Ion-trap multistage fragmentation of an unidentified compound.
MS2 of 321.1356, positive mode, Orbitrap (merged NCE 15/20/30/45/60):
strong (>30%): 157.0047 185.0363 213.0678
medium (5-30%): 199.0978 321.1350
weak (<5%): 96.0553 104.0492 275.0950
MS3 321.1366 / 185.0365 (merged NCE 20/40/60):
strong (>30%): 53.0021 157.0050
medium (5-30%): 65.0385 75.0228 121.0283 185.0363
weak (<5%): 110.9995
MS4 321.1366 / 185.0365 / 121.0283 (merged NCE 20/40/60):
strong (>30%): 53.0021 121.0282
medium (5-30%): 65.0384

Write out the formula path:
C17H22ClN2O2+, minus C8H12N2 gives C9H10ClO2+
Adduct	[M+H]+
Formula	C17H21ClN2O2
Name	N-(3-chloro-4,5-diethoxybenzyl)-N-(2-pyridinylmethyl)amine
Smiles	CCOc1cc(CNCc2ccccn2)cc(Cl)c1OCC
